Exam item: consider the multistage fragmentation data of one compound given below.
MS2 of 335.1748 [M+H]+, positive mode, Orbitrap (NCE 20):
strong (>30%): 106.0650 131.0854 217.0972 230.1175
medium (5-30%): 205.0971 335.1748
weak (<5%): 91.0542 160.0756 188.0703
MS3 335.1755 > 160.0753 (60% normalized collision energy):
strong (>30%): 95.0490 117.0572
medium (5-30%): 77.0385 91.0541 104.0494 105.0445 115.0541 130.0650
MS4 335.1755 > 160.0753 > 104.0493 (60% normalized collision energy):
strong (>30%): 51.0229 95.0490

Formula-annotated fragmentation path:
C21H23N2O2+ -(C11H13NO)-> C10H10NO+ -(C3H4O)-> C7H6N+
{"formula": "C21H22N2O2", "smiles": "O=C(NCC1CC1c1ccccc1)C1CC(=O)N(c2ccccc2)C1"}
